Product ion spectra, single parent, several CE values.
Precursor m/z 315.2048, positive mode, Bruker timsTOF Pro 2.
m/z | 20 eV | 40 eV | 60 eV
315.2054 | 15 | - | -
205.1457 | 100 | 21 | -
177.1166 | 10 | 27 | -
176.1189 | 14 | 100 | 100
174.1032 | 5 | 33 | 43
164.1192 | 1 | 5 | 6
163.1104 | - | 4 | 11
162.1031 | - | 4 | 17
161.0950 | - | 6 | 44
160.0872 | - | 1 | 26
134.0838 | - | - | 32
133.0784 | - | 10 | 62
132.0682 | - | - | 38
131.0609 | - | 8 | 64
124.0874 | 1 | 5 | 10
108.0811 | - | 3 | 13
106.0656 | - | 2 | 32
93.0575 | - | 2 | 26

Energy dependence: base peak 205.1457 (C11H17N4+) at low CE -> 176.1189 (C10H14N3+) at high CE.
PRECURSOR_TYPE: [M+H]+
Which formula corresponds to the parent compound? C15H22N8
Which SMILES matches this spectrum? CN(C)c1ccc(C2CCCN2Cc2nnnn2C2CC2)nn1
